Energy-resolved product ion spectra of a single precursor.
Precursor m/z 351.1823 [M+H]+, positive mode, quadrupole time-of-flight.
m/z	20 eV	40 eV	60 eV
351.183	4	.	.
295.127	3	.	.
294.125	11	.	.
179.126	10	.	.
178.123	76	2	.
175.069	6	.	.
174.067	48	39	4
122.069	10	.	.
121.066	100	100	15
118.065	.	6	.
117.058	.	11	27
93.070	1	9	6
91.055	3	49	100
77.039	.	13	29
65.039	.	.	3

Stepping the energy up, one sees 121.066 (C8H9O+) lose its lead to 91.055 (C7H7+).
Formula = C20H22N4O2
Smiles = COc1ccccc1CN(Cc1c(O)nnn1-c1ccccc1)C1CC1
Name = 5-({cyclopropyl[(2-methoxyphenyl)methyl]amino}methyl)-1-phenyl-1H-1,2,3-triazol-4-ol
